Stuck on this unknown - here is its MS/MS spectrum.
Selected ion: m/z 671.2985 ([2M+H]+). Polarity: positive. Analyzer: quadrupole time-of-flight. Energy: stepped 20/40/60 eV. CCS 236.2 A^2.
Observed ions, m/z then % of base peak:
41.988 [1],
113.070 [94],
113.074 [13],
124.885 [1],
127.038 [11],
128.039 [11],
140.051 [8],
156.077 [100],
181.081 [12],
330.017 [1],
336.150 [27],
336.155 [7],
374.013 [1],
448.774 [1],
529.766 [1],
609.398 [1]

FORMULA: C17H19F2N3O2
SMILES: c1c(F)ccc(C2(NC(=O)NCc3cc(C)on3)CCCC2)c1F
